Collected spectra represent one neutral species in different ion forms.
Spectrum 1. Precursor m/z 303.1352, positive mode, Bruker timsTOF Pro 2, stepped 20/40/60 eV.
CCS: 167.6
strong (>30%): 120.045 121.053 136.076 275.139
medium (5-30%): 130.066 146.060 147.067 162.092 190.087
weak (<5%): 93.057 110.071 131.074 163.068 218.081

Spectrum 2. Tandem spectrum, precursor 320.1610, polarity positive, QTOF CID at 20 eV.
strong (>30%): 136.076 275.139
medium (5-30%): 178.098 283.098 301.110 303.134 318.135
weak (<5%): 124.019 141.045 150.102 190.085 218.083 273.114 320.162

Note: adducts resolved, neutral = 319.1545 from 303.1352 as [M+H-NH3]+; 319.1537 from 320.1610 as [M+H]+.
What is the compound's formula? C16H21N3O4
Write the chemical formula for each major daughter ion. from the [M+H]+ precursor, 303.134 C16H19N2O4+, 275.139 C15H19N2O3+, 136.076 C8H10NO+
Molecular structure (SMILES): O=C1CC(C(=O)NC(C)(C)C(N)=O)CN1c1ccccc1OC
